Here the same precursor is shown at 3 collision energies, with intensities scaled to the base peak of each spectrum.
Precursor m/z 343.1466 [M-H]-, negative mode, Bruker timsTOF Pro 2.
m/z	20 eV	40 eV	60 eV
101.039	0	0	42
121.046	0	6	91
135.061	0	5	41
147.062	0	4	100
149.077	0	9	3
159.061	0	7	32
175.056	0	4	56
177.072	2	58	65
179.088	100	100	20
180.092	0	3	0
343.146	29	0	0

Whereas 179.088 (C11H12FO-) is the most intense fragment under gentle conditions, 147.062 (C10H8F-) prevails under harsh ones.
fragments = 179.088 C11H12FO-; 177.072 C11H10FO-; 175.056 C11H8FO-; 159.061 C11H8F-; 147.062 C10H8F-; 135.061 C9H8F-; 121.046 C8H6F-; 101.039 C8H5-
formula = C19H21FN2O3
smiles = COc1ccnc(CNC(=O)C2(c3cccc(F)c3)CCOCC2)c1
name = 4-(3-fluorophenyl)-N-[(4-methoxypyridin-2-yl)methyl]oxane-4-carboxamide
